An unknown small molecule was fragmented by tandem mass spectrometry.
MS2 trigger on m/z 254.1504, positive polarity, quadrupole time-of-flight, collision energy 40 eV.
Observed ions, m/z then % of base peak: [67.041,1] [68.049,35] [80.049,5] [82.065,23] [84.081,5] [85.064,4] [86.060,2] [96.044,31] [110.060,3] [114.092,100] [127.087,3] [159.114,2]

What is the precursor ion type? [M+H]+. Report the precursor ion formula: C12H20N3O3+. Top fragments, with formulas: 114.092 C6H12NO+, 110.060 C6H8NO+, 96.044 C5H6NO+, 85.064 C5H9O+, 84.081 C5H10N+, 82.065 C5H8N+, 80.049 C5H6N+, 68.049 C4H6N+. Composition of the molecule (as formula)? C12H19N3O3. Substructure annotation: amide, methoxy, tertiary amine, pyrrolidine. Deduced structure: COCC1(C(N)=O)CCCN1Cc1conc1C.
